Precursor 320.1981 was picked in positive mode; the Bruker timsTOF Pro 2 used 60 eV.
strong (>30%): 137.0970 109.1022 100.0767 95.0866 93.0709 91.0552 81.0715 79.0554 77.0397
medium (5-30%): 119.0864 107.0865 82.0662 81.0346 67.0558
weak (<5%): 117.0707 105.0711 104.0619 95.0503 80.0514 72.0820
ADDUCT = [M+H]+
NEUTRAL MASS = 319.1896
PRECURSOR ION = C17H26N3O3+
FRAGMENTS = 109.1022 C8H13+, 93.0709 C7H9+, 81.0715 C6H9+
DIAGNOSTIC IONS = 100.0767 = methylene-morpholinium
FORMULA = C17H25N3O3
RDBE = 7
GROUPS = amide, morpholine
SMILES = C1CN(C(=O)C=C2CCC(C)CC2)C(c2nc(C)no2)C(C)O1
NAME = 1-[(2R,3S)-2-methyl-3-(3-methyl-1,2,4-oxadiazol-5-yl)morpholin-4-yl]-2-(4-methylcyclohexylidene)ethan-1-one
